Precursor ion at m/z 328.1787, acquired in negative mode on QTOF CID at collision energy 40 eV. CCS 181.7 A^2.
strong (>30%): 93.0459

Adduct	[M-H]-
Neutral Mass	329.1852
Formula	C17H23N5O2
Fragments	93.0459 C5H5N2-
Rdbe	9
Smiles	C1(c2cnn(CC)c2)OCCCC1CNC(=O)c1cncnc1C
